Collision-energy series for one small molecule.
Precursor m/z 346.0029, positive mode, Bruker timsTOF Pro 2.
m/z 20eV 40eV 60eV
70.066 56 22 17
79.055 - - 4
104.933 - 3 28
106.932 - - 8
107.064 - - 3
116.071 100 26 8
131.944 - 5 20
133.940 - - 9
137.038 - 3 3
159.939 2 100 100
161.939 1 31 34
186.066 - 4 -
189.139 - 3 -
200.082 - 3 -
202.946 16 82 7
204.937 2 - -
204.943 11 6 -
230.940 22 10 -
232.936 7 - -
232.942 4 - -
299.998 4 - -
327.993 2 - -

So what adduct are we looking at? [M+H]+. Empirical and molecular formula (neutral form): C11H12BrN3O5. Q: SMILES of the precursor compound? O=C(O)C1CCCN1C(=O)Cn1cc(Br)c(=O)[nH]c1=O.
